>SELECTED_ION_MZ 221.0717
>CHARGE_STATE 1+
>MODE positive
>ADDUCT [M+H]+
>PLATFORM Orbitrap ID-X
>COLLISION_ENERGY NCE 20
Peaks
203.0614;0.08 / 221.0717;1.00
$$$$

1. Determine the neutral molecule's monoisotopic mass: 220.0648
2. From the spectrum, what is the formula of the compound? C11H9FN2O2
3. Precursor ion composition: C11H10FN2O2+
4. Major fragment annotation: 203.0614 C11H8FN2O+
5. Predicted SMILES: Cc1cc(C(=O)O)nn1-c1cccc(F)c1
